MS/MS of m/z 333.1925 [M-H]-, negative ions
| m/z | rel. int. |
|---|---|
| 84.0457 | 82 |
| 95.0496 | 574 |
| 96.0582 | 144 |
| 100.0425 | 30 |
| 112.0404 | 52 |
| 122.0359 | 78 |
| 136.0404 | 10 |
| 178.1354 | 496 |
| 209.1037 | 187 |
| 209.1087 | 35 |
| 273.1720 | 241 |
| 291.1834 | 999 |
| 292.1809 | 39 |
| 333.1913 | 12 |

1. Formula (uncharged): C17H26N4O3
2. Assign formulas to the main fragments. 291.1834 C15H23N4O2-; 178.1354 C10H16N3-; 95.0496 C6H7O-
3. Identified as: (2R,4R)-1-acetyl-N-(1-cyclohexyl-5-methyl-1H-pyrazol-3-yl)-4-hydroxypyrrolidine-2-carboxamide
4. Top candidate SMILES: CC(=O)N1CC(O)CC1C(=O)Nc1cc(C)n(C2CCCCC2)n1
5. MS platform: Bruker timsTOF Pro 2
6. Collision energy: 40 eV
7. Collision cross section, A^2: 193.4
